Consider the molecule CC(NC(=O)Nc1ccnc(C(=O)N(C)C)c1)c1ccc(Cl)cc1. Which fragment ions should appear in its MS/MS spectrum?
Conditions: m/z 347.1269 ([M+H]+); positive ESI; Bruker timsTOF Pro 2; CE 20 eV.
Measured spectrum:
[93.045,39]
[121.040,58]
[166.098,999]
[192.078,456]
[209.104,67]
[347.128,885]
